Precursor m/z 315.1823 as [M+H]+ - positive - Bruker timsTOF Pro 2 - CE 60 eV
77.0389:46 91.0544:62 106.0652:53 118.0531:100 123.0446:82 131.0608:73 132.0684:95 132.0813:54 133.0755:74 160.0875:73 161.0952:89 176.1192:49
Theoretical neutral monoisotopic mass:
314.1743
Which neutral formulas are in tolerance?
C10H22N10S (+0.2 ppm), C17H22N4O2 (+2.4 ppm), C16H27ClN2O2 (-3.4 ppm), C9H27ClN8S (-5.6 ppm); 28 CHNOPSFCl formulas within 10 ppm
Formula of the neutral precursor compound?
C17H22N4O2
Can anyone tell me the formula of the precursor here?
C17H23N4O2+
Compute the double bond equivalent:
9
Translate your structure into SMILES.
Cc1cc(C)c(C(=O)N2CCCC2c2ccc(N(C)C)nn2)o1
Compound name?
6-[1-(3,5-dimethylfuran-2-carbonyl)pyrrolidin-2-yl]-N,N-dimethylpyridazin-3-amine
